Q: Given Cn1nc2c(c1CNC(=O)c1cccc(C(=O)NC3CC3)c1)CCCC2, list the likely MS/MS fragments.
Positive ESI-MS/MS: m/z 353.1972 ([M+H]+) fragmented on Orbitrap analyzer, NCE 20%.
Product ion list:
135.0911 (8, C8H11N2+), 137.1069 (100, C8H13N2+), 147.0913 (9, C9H11N2+), 149.1069 (94, C9H13N2+), 181.1334 (11), 296.1397 (4, C17H18N3O2+), 353.1970 (87, C20H25N4O2+)
